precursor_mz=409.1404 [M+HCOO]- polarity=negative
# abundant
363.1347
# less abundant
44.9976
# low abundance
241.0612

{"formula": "C21H20N2O4", "smiles": "COc1ccc(CC(=O)Nc2cccc(C(=O)NCc3ccco3)c2)cc1", "instrument": "Orbitrap ID-X", "collision_energy": "NCE 20%"}
